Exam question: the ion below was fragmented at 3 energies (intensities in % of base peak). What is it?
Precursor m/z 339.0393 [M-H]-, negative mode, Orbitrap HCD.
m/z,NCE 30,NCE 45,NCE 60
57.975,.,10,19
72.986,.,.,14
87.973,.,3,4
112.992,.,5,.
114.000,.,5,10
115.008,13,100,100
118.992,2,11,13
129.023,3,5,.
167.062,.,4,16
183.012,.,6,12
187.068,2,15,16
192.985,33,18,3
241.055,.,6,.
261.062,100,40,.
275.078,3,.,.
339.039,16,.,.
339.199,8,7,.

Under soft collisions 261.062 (C9H11F2N4OS-) leads; under hard collisions 115.008 (C2H3N4S-) leads.
Q: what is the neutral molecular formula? C10H14F2N4O3S2. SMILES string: CS(=O)(=O)Nc1nnc(NC(=O)C2CCCC(F)(F)C2)s1.
